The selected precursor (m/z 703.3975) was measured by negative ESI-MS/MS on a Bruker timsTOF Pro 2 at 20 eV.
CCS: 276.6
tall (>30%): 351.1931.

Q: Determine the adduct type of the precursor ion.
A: [2M-H]-
Q: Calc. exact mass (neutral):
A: 352.2012
Q: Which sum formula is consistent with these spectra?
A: C19H24N6O
